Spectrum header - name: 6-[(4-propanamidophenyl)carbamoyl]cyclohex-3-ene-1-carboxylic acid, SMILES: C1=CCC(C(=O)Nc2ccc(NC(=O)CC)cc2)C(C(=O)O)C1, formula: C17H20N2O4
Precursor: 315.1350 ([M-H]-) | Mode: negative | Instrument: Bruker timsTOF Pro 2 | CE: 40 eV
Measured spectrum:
106.054 26
107.051 20
133.030 5
133.040 12
151.039 11
163.087 100
189.068 34
269.131 4
271.145 10
